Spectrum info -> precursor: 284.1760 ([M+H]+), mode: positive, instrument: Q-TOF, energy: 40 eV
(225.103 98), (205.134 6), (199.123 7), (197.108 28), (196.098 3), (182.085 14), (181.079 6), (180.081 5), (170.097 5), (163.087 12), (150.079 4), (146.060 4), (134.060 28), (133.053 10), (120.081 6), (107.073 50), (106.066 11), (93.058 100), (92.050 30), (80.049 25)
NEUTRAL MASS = 283.1685
FORMULA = C17H21N3O
FRAGMENTS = 225.103 C14H13N2O+; 197.108 C13H13N2+; 182.085 C12H10N2+; 134.060 C8H8NO+; 107.073 C7H9N+; 93.058 C6H7N+; 92.050 C6H6N+; 80.049 C5H6N+
NAME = 2-methyl-N-(propan-2-yl)-4-{[(pyridin-4-yl)methyl]amino}benzamide
SMILES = Cc1cc(NCc2ccncc2)ccc1C(=O)NC(C)C
